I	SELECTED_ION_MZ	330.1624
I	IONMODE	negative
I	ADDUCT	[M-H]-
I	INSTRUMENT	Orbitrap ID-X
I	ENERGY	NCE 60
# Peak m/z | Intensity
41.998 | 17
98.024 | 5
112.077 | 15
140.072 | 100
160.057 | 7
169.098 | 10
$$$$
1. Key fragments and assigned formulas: 169.098 C8H13N2O2-, 160.057 C10H7FN-, 140.072 C7H10NO2-, 112.077 C6H10NO-, 98.024 C4H4NO2-, 41.998 CNO-
2. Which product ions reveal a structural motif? 41.998 = cyanate
3. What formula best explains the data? C18H22FN3O2
4. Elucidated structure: CC(C)NC(=O)C1CC(=O)N(CCc2c[nH]c3ccc(F)cc23)C1
